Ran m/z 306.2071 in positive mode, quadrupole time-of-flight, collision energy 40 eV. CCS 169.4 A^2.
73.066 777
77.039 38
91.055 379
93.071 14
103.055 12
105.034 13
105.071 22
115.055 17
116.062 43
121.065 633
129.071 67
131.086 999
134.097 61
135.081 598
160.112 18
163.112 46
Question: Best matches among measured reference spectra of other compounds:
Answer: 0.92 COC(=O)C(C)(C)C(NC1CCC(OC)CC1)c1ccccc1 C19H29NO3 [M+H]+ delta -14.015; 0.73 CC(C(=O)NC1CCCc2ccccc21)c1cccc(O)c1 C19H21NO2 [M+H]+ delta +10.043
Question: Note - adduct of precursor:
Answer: [M+H]+
Question: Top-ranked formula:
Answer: C18H27NO3
Question: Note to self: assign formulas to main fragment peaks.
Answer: 163.112 C11H15O+; 134.097 C9H12N+; 131.086 C10H11+; 129.071 C10H9+; 116.062 C9H8+; 91.055 C7H7+; 77.039 C6H5+; 73.066 C4H9O+
Question: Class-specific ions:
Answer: 91.055 = benzyl/tropylium; 77.039 = phenyl
Question: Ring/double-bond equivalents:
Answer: 6
Question: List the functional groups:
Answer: ester, methoxy, secondary amine, benzene ring
Question: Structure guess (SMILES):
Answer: COC(=O)C(C)(C)C(NC(C)C1CCOC1)c1ccccc1
